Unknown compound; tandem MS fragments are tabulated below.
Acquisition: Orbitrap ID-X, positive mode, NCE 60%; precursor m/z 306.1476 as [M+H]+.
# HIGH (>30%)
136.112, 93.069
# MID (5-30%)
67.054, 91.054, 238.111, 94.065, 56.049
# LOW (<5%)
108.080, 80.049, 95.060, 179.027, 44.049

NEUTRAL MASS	305.1407
PRECURSOR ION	C15H21ClN5+
FRAGMENTS	136.112 C9H14N+, 93.069 C7H9+, 67.054 C5H7+
FORMULA	C15H20ClN5
RDBE	8
GROUPS	tertiary amine, piperidine, pyrrolidine, pyrazole, aryl chloride
SMILES	Clc1cnn(C2CC3CCC(C2)N3CCn2cccn2)c1
